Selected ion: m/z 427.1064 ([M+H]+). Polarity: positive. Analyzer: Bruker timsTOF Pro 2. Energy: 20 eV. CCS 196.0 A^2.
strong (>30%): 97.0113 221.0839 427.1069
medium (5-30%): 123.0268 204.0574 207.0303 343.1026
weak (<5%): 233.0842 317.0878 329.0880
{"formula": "C21H19FN4OS2", "smiles": "Cc1nc(C(=O)N(CCc2cccs2)Cc2cccs2)nn1-c1ccc(F)cc1"}
